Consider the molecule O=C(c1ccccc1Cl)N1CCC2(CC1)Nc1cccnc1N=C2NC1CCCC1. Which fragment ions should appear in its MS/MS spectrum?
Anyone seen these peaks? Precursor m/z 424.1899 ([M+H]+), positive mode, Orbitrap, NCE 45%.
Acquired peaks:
strong (>30%): 174.1026 [C10H12N3+] 424.1917 [C23H27ClN5O+]
medium (5-30%): 138.9943 [C7H4ClO+] 146.0711 [C8H8N3+] 184.0869 [C11H10N3+] 201.1136 [C11H13N4+] 241.1448 [C14H17N4+] 269.1767 [C16H21N4+] 356.1279 [C18H19ClN5O+]
weak (<5%): 124.1117 172.0869 [C10H10N3+] 173.0821 [C9H9N4+]
